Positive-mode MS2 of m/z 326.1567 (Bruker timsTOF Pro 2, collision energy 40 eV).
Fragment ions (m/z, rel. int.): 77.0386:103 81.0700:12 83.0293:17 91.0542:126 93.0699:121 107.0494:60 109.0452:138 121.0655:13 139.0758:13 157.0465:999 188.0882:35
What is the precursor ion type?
[M+H]+
What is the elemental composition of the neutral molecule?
C17H21F2NO3
What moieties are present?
amide, benzene ring
In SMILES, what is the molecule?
CN(Cc1cccc(OC(F)F)c1)C(=O)C1CC12CCOCC2
